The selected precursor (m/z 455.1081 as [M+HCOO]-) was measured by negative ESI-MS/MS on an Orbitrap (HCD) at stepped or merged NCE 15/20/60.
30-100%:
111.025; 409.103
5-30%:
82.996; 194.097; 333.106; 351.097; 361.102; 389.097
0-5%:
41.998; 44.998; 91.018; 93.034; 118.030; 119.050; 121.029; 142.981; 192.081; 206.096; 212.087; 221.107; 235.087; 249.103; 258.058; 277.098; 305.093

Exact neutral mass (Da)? 410.1100. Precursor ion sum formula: C23H20FN2O5S-. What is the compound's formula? C22H19FN2O3S. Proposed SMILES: O=C(COc1ccccc1F)Nc1ccc2c(c1)CN(C(=O)c1cccs1)CC2.
